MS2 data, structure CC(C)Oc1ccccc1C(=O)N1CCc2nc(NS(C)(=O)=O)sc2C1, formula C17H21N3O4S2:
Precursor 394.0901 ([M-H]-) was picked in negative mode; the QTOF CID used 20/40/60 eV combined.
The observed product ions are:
78.9850:22  118.0293:25  118.0410:32  118.9917:38  125.0173:548  135.0019:46  136.0106:24  136.0397:106  151.0201:87  202.9955:701  214.9949:54  254.0392:26  314.0960:128  315.1041:137  394.0902:999
Collision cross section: 207.4
